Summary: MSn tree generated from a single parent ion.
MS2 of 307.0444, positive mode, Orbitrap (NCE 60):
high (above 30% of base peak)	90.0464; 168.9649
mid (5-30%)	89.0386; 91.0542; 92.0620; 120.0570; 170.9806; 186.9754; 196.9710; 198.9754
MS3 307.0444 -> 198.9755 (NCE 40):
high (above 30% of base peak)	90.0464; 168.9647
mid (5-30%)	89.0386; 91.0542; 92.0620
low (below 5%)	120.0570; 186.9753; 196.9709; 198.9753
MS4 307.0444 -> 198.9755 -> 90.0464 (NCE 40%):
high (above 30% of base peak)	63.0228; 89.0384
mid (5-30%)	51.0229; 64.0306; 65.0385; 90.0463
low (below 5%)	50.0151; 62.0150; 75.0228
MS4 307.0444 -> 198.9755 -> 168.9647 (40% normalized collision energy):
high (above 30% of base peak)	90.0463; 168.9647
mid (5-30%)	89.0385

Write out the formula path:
C14H16BrN2O+ -(C6H8N2)-> C8H8BrO+ -(CH2BrO)-> C7H6+
C14H16BrN2O+ -(C6H8N2)-> C8H8BrO+ -(CH2O)-> C7H6Br+
{"adduct": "[M+H]+", "formula": "C14H15BrN2O", "smiles": "COc1ccc(Br)cc1CNCc1ccccn1"}
